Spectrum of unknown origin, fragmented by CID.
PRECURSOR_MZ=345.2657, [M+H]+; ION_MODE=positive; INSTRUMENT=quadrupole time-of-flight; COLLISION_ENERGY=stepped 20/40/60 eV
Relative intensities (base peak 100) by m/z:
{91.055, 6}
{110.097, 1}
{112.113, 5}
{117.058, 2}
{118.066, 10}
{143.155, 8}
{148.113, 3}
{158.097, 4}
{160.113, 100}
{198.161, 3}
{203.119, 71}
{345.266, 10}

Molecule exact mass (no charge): 344.2576
Annotated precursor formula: C20H33N4O+
What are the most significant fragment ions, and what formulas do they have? 203.119 C12H15N2O+; 160.113 C11H14N+; 118.066 C8H8N+
m/z 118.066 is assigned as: C8H8N+
The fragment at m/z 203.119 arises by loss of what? C8H18N2
Diagnostic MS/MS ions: 91.055 = benzyl/tropylium
What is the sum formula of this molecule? C20H32N4O
DBE: 7
Groups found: tertiary amine, aniline nitrogen, urea, benzene ring, piperidine, pyrrolidine
Report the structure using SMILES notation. CCN1CCC(N(C)C(=O)NCc2ccccc2N2CCCC2)CC1
